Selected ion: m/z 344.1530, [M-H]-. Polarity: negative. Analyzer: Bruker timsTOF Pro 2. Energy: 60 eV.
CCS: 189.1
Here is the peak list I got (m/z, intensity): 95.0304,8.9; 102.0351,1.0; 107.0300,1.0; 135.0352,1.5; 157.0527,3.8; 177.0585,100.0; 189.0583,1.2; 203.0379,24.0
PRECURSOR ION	C17H19FN5O2-
FORMULA	C17H20FN5O2
RDBE	10
SMILES	c1(F)ccccc1-c1n[nH]c(NC(=O)C2CCCN(C(=O)CC)C2)n1
NAME	N-[3-(2-fluorophenyl)-1H-1,2,4-triazol-5-yl]-1-propanoylpiperidine-3-carboxamide
